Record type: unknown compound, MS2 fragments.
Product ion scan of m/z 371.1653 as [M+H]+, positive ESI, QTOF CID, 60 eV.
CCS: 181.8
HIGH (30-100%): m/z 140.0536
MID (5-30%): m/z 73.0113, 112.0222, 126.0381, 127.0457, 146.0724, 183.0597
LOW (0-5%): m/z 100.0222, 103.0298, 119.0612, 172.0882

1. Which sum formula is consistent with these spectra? C18H22N6OS
2. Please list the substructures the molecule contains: aniline nitrogen; nitrile; urea; pyridine; piperazine; thiazole
3. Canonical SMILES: Cc1cnc(C(C)CNC(=O)N2CCN(c3ccc(C#N)cn3)CC2)s1
